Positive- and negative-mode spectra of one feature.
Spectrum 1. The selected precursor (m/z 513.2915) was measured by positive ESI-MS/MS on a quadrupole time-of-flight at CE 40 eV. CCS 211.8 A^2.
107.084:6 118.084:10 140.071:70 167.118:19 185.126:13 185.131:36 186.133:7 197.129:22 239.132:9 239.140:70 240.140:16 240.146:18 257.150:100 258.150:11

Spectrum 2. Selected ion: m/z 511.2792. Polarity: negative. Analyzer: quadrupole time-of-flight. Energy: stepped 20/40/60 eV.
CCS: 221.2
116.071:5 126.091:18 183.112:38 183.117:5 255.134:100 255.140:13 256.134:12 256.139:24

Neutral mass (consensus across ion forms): 256.1421 from 513.2915 as [2M+H]+; 256.1432 from 511.2792 as [2M-H]-
What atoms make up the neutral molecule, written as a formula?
C12H20N2O4
Key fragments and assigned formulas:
from the [2M+H]+ precursor, 257.150 C12H21N2O4+; 239.140 C12H19N2O3+; 197.129 C10H17N2O2+; 167.118 C9H15N2O+; 140.071 C7H10NO2+
Please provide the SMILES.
CCN(CCC(=O)O)C(=O)C1CCN(C)C(=O)C1
